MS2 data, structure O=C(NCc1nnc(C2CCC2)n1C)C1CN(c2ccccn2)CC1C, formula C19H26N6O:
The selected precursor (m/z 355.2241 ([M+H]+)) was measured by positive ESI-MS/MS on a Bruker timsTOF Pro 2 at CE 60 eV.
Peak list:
strong (>30%): 78.034 107.061 122.072 146.084 161.108 171.092 189.102
medium (5-30%): 144.081
CCS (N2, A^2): 182.7
